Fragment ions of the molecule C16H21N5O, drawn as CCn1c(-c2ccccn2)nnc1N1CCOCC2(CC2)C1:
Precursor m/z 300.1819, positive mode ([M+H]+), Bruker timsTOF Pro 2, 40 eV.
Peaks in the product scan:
188.0939  100 = C9H10N5+ / 272.1511  14 = C14H18N5O+ / 244.1199  10 = C12H14N5O+ / 174.0779  7 = C8H8N5+ /
216.1250  6 = C11H14N5+ / 105.0450  6 / 228.1242  6 = C12H14N5+ / 204.0887  5 = C9H10N5O+ /
300.1817  4 = C16H22N5O+ / 162.0774  4 / 202.1090  4 = C10H12N5+ / 107.0607  3 /
226.1092  3 = C12H12N5+ / 92.0498  3 = C6H6N+ / 161.0700  3 / 200.0931  3 = C10H10N5+
CCS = 166.3
